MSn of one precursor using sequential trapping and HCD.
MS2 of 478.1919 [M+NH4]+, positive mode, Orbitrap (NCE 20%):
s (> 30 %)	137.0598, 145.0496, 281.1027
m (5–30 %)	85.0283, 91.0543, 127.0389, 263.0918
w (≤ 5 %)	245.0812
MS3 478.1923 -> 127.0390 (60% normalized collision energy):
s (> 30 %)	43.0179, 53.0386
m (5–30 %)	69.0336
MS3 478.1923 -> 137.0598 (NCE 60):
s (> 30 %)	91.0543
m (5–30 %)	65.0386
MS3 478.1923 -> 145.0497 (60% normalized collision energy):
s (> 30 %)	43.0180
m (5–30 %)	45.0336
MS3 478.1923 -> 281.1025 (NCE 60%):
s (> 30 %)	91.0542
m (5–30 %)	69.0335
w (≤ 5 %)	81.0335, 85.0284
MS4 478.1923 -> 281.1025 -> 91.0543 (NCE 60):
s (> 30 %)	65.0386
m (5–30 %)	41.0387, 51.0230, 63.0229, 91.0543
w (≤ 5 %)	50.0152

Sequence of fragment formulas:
C20H32NO12+ -(C14H25NO9)-> C6H7O3+
C20H32NO12+ -(C12H23NO10)-> C8H9O2+
C20H32NO12+ -(C14H23NO8)-> C6H9O4+
C20H32NO12+ -(C6H15NO6)-> C14H17O6+ -(C7H10O6)-> C7H7+
1. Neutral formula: C20H28O12
2. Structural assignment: O=C(Cc1ccccc1)OCC1OC(OC2OC(CO)C(O)C(O)C2O)C(O)C(O)C1O
